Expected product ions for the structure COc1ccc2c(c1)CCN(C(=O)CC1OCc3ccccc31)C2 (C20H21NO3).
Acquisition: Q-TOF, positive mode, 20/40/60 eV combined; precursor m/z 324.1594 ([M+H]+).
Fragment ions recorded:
moz: 91.0547 int: 49 annotation: C7H7+
moz: 115.0549 int: 2 annotation: C9H7+
moz: 119.0495 int: 100 annotation: C8H7O+
moz: 133.0652 int: 13 annotation: C9H9O+
moz: 135.0809 int: 10 annotation: C9H11O+
moz: 149.0937 int: 4
moz: 162.0917 int: 9 annotation: C10H12NO+
moz: 164.1073 int: 38 annotation: C10H14NO+
moz: 172.0760 int: 5 annotation: C11H10NO+
moz: 175.0632 int: 6 annotation: C10H9NO2+
moz: 190.0867 int: 18 annotation: C11H12NO2+
moz: 206.1178 int: 4 annotation: C12H16NO2+
moz: 324.1598 int: 34 annotation: C20H22NO3+
CCS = 178.4
